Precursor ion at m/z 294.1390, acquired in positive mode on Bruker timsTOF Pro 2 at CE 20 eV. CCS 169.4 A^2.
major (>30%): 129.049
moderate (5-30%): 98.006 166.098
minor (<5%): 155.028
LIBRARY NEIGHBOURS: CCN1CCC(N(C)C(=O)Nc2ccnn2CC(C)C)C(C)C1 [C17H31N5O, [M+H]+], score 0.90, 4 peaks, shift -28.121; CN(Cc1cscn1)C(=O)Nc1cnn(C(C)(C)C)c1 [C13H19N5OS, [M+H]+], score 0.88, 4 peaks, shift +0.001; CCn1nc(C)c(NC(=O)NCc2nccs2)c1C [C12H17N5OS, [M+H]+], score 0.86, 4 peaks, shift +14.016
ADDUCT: [M+H]+
CANDIDATE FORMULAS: C13H25ClNO2P (+2.0 ppm), C13H19N5OS (+2.4 ppm), C12H21ClFN3O2 (+3.7 ppm), C18H16FN3 (-3.8 ppm), C7H19ClF3N7 (-8.6 ppm); 22 CHNOPSFCl formulas within 10 ppm
FORMULA: C13H19N5OS
NAME: 3-(1-ethyl-3,5-dimethyl-1H-pyrazol-4-yl)-1-methyl-1-[(1,3-thiazol-4-yl)methyl]urea
SMILES: CCn1nc(C)c(NC(=O)N(C)Cc2cscn2)c1C
